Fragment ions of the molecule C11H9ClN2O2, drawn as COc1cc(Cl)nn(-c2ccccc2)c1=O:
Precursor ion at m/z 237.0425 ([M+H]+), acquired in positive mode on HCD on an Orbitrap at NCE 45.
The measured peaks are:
- moderate [5 to 30%]: 78.9944	104.0494	118.0053	131.0603	134.0601	159.0553	169.0397	187.0503	201.0659
- major [over 30%]: 65.0385	68.0130	95.0490	119.0366	158.0474	237.0426
